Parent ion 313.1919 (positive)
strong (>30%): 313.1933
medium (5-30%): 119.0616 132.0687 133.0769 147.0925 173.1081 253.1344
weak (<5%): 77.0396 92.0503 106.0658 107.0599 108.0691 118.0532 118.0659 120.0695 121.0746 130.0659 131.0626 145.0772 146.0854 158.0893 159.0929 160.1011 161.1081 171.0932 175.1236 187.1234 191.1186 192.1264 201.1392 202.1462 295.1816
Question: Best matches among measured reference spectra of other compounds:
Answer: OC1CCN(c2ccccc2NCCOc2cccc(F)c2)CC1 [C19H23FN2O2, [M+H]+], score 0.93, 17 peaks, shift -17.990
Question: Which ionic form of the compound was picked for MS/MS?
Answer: [M+H]+
Question: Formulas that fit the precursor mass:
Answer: C16H25FN2O3 (-1.0 ppm), C19H24N2O2 (+2.7 ppm), C11H28N4O4S (+4.8 ppm), C14H24F4N2O (+6.9 ppm), C16H28N2O2S (-8.1 ppm); 25 CHNOPSFCl formulas within 10 ppm
Question: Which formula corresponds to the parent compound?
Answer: C19H24N2O2
Question: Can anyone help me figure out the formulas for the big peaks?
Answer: 173.1081 C11H13N2+, 133.0769 C8H9N2+, 119.0616 C7H7N2+
Question: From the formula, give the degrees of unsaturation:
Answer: 9
Question: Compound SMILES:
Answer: OC1CCN(c2ccccc2NCCOc2ccccc2)CC1
Question: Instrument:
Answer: Bruker timsTOF Pro 2
Question: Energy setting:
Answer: 20/40/60 eV combined
Question: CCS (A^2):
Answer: 170.6
